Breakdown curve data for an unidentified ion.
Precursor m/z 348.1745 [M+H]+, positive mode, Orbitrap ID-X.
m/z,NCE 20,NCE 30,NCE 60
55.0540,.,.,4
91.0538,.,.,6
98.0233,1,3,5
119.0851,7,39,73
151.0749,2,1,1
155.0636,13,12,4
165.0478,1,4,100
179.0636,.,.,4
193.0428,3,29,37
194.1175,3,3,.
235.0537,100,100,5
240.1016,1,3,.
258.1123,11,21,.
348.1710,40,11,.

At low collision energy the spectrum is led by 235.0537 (C11H11N2O2S+); at high energy, 165.0478 (C8H9N2S+) takes over.
{"formula": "C18H25N3O2S", "smiles": "CCN1C(=O)C(CC(=O)NC2CCCCCC2)Sc2ncccc21", "name": "N-CYCLOHEPTYL-2-{1-ETHYL-2-OXO-1H,2H,3H-PYRIDO[2,3-B][1,4]THIAZIN-3-YL}ACETAMIDE"}
